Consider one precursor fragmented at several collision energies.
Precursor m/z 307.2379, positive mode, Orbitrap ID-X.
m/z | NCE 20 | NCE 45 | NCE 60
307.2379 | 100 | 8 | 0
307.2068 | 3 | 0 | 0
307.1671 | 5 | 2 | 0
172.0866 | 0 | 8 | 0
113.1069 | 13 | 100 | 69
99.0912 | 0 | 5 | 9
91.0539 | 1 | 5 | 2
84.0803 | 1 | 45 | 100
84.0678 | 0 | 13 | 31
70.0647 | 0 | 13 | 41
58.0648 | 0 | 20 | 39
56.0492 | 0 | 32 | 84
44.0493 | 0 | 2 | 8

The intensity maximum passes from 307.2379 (C18H31N2O2+) at low energy to 84.0803 (C5H10N+) at high energy.
ADDUCT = [M+H]+
FRAGMENTS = 113.1069 C6H13N2+, 84.0803 C5H10N+, 84.0678 C4H8N2+, 70.0647 C4H8N+, 58.0648 C3H8N+, 56.0492 C3H6N+
FORMULA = C18H30N2O2
SMILES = Cc1ccc(C(C)C)c(OCCOCCN2CCNCC2)c1
